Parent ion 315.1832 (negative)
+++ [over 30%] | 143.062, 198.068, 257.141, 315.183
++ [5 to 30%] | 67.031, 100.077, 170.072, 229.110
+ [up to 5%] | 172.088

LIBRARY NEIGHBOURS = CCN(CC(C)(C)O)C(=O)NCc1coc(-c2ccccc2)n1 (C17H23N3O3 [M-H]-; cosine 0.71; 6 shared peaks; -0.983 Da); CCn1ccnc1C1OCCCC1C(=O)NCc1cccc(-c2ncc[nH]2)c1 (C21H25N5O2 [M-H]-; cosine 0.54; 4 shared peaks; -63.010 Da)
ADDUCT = [M-H]-
NEUTRAL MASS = 316.1899
CANDIDATE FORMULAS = C17H24N4O2 (+1.7 ppm), C14H28ClF3N2 (+3.7 ppm), C11H26F2N4O4 (-5.5 ppm), C14H28N4O2S (-8.9 ppm), C15H23F3N4 (+9.5 ppm); 18 CHNOPSFCl formulas within 10 ppm
FORMULA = C17H24N4O2
FRAGMENTS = 257.141 C14H17N4O-, 198.068 C11H8N3O-, 143.062 C9H7N2-
NAME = 3-ethyl-3-(2-hydroxy-2-methylpropyl)-1-{[3-(1H-imidazol-1-yl)phenyl]methyl}urea
SMILES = CCN(CC(C)(C)O)C(=O)NCc1cccc(-n2ccnc2)c1
INSTRUMENT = Bruker timsTOF Pro 2
COLLISION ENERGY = stepped 20/40/60 eV
CCS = 180.3
